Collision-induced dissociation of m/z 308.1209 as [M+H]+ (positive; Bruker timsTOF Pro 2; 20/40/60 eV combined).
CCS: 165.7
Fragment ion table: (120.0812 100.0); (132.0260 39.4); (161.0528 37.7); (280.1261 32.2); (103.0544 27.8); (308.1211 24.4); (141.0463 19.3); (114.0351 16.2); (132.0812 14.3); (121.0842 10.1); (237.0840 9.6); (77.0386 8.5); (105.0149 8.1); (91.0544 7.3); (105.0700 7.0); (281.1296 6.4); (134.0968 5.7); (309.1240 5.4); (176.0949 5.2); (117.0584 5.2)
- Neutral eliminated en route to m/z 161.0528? C9H9NO
- Which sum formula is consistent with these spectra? C15H15F2N3O2
- Sum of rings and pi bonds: 9
- Which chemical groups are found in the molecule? lactam; tertiary amine; benzene ring; piperazine
- Report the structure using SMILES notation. O=C1CN(Cc2ncoc2C(F)F)C(c2ccccc2)CN1
- Best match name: 4-{[5-(difluoromethyl)-1,3-oxazol-4-yl]methyl}-5-phenylpiperazin-2-one
